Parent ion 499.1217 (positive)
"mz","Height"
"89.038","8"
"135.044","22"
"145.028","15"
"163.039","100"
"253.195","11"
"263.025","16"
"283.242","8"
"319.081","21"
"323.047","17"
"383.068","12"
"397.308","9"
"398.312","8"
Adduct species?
[M+H-H2O]+
Elemental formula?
C25H24O12
Fragment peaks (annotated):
319.081 C16H15O7+; 163.039 C9H7O3+; 135.044 C8H7O2+
npclassifier:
Shikimates and Phenylpropanoids; Phenylpropanoids (C6-C3)
Inferred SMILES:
O=C(C=Cc1ccc(O)c(O)c1)OC1C(O)CC(OC(=O)C=Cc2ccc(O)c(O)c2)(C(=O)O)CC1O
Compound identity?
1,4-Dicaffeoylquinic acid
Most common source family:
Asteraceae
Instrument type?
Orbitrap ID-X
Which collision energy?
merged NCE 20/30/60
